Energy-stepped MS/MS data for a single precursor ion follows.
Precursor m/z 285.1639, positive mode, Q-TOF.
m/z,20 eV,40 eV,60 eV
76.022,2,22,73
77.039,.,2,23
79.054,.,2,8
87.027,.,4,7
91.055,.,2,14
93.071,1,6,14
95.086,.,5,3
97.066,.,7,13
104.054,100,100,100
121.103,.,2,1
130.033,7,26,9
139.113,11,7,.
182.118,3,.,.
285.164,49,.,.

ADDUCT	[M+H]+
FRAGMENTS	139.113 C9H15O+; 130.033 C5H8NOS+; 104.054 C4H10NS+; 97.066 C6H9O+; 93.071 C7H9+; 91.055 C7H7+; 77.039 C6H5+; 76.022 C2H6NS+
FORMULA	C14H24N2O2S
SMILES	CC1(C)C(NC(=O)N2CCSCC2)C2CCCOC21
NAME	N-{8,8-dimethyl-2-oxabicyclo[4.2.0]octan-7-yl}thiomorpholine-4-carboxamide
